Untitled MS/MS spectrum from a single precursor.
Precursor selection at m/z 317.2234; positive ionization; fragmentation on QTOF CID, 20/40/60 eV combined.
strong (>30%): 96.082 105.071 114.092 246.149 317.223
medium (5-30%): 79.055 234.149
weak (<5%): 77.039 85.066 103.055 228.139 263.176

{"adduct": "[M+H]+", "neutral_mass": "316.2151", "precursor_ion": "C19H29N2O2+", "fragments": "246.149 C15H20NO2+, 114.092 C6H12NO+, 105.071 C8H9+", "diagnostic_ions": "77.039 = phenyl", "formula": "C19H28N2O2", "rdbe": "7", "groups": "amide; alcohol; secondary amine; benzene ring; piperidine", "smiles": "CC(C(=O)N1CCC(CO)(NCC2CC2)CC1)c1ccccc1"}
